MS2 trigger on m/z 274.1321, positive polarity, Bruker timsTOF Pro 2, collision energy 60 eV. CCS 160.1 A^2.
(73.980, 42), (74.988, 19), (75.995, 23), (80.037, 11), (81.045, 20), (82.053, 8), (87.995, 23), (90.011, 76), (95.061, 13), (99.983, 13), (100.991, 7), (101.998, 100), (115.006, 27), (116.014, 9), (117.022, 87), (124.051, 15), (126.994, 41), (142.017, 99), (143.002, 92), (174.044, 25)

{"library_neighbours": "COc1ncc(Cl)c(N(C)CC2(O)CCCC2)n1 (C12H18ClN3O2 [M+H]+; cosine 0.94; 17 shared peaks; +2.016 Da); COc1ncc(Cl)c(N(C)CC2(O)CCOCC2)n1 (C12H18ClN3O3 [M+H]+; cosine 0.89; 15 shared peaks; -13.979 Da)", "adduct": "[M+H]+", "neutral_mass": "273.1244", "candidate_formulas": "C12H20ClN3O2 (+1.5 ppm), C8H21FN3O4P (-2.0 ppm), C8H18F3N5S (+4.8 ppm); 16 CHNOPSFCl formulas within 10 ppm", "formula": "C12H20ClN3O2", "fragments": "143.002 C5H4ClN2O+; 142.017 C5H5ClN3+; 117.022 C4H6ClN2+; 115.006 C4H4ClN2+; 101.998 C3H3ClN2+", "groups": "alcohol, methoxy, pyrimidine, aryl chloride", "smiles": "COc1ncc(Cl)c(N(C)C(CO)CC(C)C)n1", "name": "2-[(5-chloro-2-methoxypyrimidin-4-yl)(methyl)amino]-4-methylpentan-1-ol"}
